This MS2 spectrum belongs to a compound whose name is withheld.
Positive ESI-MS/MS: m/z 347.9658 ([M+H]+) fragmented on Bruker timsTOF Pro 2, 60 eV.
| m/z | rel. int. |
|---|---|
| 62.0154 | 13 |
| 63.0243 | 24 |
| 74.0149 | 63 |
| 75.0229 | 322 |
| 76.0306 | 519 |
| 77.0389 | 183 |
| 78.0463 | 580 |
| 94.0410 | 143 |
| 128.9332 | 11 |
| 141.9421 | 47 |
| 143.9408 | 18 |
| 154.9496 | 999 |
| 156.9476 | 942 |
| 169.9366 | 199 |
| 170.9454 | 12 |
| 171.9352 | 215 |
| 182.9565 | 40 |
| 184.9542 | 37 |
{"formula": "C10H10BrN3O4S", "smiles": "o1nc(NS(=O)(=O)c2cc(Br)ccc2OC)nc1C", "name": "5-bromo-2-methoxy-N-(5-methyl-1,2,4-oxadiazol-3-yl)benzene-1-sulfonamide"}
